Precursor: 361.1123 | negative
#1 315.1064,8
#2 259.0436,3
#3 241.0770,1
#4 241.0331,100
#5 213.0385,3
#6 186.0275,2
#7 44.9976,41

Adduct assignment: [M+HCOO]-. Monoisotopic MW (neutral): 316.1147. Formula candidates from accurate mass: C12H26Cl2N2OS (-0.6 ppm), C13H15F3N4O2 (-1.9 ppm), C18H20O3S (+2.5 ppm), C12H22F2O5S (-4.8 ppm); 25 CHNOPSFCl formulas within 5 ppm. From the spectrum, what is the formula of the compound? C13H15F3N4O2. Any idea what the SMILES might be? CC(C)(C)OC(=O)NCc1nnc2cc(C(F)(F)F)ccn12. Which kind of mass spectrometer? Orbitrap ID-X. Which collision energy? NCE 15%.
